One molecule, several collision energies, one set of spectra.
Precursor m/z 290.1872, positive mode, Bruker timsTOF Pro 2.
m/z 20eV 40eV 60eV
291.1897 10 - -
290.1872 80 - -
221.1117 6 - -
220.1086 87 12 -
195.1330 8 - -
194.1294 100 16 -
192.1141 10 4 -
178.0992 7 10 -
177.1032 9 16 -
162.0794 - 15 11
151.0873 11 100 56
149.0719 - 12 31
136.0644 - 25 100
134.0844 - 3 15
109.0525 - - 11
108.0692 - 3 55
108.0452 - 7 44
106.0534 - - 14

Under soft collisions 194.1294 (C10H16N3O+) leads; under hard collisions 136.0644 (C7H8N2O+) leads.
- The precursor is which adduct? [M+H]+
- Which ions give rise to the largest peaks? 220.1086 C11H14N3O2+, 194.1294 C10H16N3O+, 192.1141 C10H14N3O+, 178.0992 C9H12N3O+, 177.1032 C10H13N2O+, 162.0794 C9H10N2O+, 151.0873 C8H11N2O+, 149.0719 C8H9N2O+
- What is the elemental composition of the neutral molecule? C16H23N3O2
- Please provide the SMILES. COc1ccc(N2CCN(C(=O)C(C)C3CC3)CC2)nc1
- What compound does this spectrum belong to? 2-cyclopropyl-1-[4-(5-methoxypyridin-2-yl)piperazin-1-yl]propan-1-one
